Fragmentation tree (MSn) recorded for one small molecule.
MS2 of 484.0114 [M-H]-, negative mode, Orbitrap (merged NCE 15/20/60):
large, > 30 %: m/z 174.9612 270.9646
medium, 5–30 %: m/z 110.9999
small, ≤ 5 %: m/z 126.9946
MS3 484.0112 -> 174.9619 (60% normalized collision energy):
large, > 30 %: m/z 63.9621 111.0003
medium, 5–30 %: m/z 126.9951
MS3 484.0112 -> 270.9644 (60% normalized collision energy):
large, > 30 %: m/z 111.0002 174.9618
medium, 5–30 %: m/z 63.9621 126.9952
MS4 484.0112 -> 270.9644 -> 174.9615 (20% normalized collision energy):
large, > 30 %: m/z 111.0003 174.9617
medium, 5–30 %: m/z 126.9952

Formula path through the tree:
C20H19ClNO5S3- -(C14H15NO3S2)-> C6H4ClO2S-
C20H19ClNO5S3- -(C9H11NO3S)-> C11H8ClO2S2- -(C5H4S)-> C6H4ClO2S-
- What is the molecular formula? C20H20ClNO5S3
- Annotated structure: s1cccc1C(CNS(=O)(=O)c1ccc(OCC)cc1)S(=O)(=O)c1ccc(Cl)cc1
